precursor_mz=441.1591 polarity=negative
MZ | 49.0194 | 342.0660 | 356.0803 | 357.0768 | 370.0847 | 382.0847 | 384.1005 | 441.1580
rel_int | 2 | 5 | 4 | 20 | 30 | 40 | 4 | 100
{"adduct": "[M-H]-", "formula": "C25H23ClN6", "smiles": "CN1CCN(c2ccc3nc(-c4ccc5nc(-c6ccc(Cl)cc6)[nH]c5c4)[nH]c3c2)CC1", "instrument": "Orbitrap ID-X", "collision_energy": "NCE 20/60 merged"}
